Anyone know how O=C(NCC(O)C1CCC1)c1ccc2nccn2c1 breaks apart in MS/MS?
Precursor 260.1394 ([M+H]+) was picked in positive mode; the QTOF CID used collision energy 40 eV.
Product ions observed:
117.045=37(C7H5N2+) 118.053=100(C7H6N2+) 145.040=8(C8H5N2O+) 147.055=24(C8H7N2O+)
162.067=18(C8H8N3O+) 169.077=7 173.059=25 174.066=28(C9H8N3O+)
186.103=20(C11H12N3+) 187.087=14 196.087=25(C12H10N3+) 199.075=20
214.098=86(C12H12N3O+) 232.108=47(C12H14N3O2+) 260.140=9(C14H18N3O2+)
